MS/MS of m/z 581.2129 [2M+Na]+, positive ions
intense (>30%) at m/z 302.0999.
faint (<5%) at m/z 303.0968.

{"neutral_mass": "279.1107", "formula": "C14H17NO5", "precursor_ion": "C28H34N2NaO10+", "fragments": "302.0999 C14H17NNaO5+", "rdbe": "7", "instrument": "Bruker timsTOF Pro 2", "collision_energy": "stepped 20/40/60 eV", "ccs": "234.2"}
